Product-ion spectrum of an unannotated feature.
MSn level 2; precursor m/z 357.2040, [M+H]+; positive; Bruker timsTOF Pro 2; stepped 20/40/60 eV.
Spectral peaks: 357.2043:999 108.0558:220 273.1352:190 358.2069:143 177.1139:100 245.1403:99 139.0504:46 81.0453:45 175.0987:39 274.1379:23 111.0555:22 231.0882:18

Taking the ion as [M+H]+, the neutral mass is 357.2040 - 1.0073 = 356.1967 Da.
49 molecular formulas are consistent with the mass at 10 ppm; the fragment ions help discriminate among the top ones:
C15H25FN6O3 -1.4 ppm, 81%
C18H24N6O2 +1.8 ppm, 82%
C18H32N2OS2 +3.1 ppm, 78%
C13H25ClN10 +4.2 ppm, 82%
C17H28N2O6 +5.6 ppm, 85%
Both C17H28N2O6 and C18H24N6O2 rationalize the MS/MS pattern to the same extent, and the correct formula is C18H24N6O2 (+1.8 ppm, RDBE 10).
Main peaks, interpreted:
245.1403 C13H17N4O+, loss of C5H8N2O
177.1139 C9H13N4+, loss of C9H12N2O2
175.0987 C9H11N4+, loss of C9H14N2O2
139.0504 C6H7N2O2+, loss of C12H18N4
108.0558 C5H6N3+, loss of C13H19N3O2
81.0453 C4H5N2+, loss of C14H20N4O2
Assign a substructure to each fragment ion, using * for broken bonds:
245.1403 *CCCC(=O)Nc1ccc2nnc(C(C)C)n2c1
177.1139 *Nc1ccc2nnc(C(C)C)n2c1
175.0987 *Nc1ccc2nnc(C(C)C)n2c1
139.0504 *C(=O)CCCc1nc(*)no1
Structure: CCCc1noc(CCCC(=O)Nc2ccc3nnc(C(C)C)n3c2)n1 (C18H24N6O2).
